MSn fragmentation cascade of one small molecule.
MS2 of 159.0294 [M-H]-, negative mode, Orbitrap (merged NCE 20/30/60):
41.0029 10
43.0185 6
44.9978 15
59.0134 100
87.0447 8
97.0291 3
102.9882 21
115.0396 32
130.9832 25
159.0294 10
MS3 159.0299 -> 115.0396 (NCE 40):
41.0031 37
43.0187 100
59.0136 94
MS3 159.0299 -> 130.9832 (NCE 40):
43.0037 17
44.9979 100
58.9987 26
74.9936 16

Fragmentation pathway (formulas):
C6H7O5- -(CO2)-> C5H7O3-
1. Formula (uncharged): C6H8O5
2. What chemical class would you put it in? Keto acids and derivatives / Medium-chain keto acids and derivatives
3. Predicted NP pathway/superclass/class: Fatty acids / Fatty Acids and Conjugates / Dicarboxylic acids
4. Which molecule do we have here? 2-Oxoadipic acid
5. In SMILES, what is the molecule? O=C(O)CCCC(=O)C(=O)O
6. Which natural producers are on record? Homo sapiens
